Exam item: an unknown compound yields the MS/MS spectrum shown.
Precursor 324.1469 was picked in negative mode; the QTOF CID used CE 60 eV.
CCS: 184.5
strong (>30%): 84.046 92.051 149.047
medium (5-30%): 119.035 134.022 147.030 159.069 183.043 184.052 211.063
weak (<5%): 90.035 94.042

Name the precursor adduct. [M-H]-. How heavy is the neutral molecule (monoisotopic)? 325.1539. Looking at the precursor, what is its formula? C17H18N5O2-. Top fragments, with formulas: 211.063 C11H7N4O-; 149.047 C6H5N4O-; 119.035 C5H3N4-; 92.051 C6H6N-; 84.046 C4H6NO-. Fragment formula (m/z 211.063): C11H7N4O-. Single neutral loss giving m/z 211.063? C6H11NO. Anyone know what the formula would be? C17H19N5O2. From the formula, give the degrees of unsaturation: 11. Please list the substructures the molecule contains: amide, benzene ring, pyrimidine. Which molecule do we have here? 3-cyclopropaneamido-N-[4-(dimethylamino)pyrimidin-5-yl]benzamide. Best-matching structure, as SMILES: CN(C)c1ncncc1NC(=O)c1cccc(NC(=O)C2CC2)c1.
